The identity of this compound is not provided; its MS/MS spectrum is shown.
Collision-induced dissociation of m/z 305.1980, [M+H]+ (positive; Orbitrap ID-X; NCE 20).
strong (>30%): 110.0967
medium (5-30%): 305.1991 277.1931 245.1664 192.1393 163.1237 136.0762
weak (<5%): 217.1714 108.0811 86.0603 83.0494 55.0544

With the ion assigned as [M+H]+, the free molecule has mass 305.1980 - 1.0073 = 304.1907.
Mass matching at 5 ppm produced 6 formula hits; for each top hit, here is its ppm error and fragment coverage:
C9H24N10S +0.4 ppm, 58%
C13H25FN4O3 -1.1 ppm, 70%
C16H24N4O2 +2.6 ppm, 100%
C14H29N2O3P -2.8 ppm, 59%
C15H29ClN2O2 -3.4 ppm, 58%
On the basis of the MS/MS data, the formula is C16H24N4O2 (+2.6 ppm; 7 rings and double bonds).
Key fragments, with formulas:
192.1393 C12H18NO+, loss of C4H7N3O
136.0762 C8H10NO+, loss of C8H15N3O
110.0967 C7H12N+, loss of C9H13N3O2
Each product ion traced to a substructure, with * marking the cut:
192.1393 *C1CC2CCC(C1)N2C(=O)C1CCC1
136.0762 *C(=O)N1C2CCC1CC(*)C2
110.0967 *C1CC2CCC(C1)N2*
Identified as C12CCC(CC(n3cc(COC)nn3)C1)N2C(=O)C1CCC1 (molecular formula C16H24N4O2).
